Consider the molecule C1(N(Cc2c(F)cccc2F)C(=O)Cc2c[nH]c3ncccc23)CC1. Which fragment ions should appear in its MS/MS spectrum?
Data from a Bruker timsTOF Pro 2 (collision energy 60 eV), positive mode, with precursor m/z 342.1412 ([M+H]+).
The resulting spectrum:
<m_z>104.050 127.036 131.061 159.057</m_z>
<y>0.076 0.070 1.000 0.063</y>
<label>"" "C7H5F2+" "" "C9H7N2O+"</label>
CCS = 181.6
